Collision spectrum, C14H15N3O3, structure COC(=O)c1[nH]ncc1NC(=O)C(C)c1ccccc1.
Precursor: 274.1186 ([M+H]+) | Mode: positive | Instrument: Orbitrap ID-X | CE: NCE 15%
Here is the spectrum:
|mz|int|label|
|---:|---:|---:|
|142.0610|100|C5H8N3O2+|
|105.0697|67|C8H9+|
|242.0928|23|C13H12N3O2+|
|128.0453|8|C4H6N3O2+|
|110.0348|6|C4H4N3O+|
|274.1192|3|C14H16N3O3+|
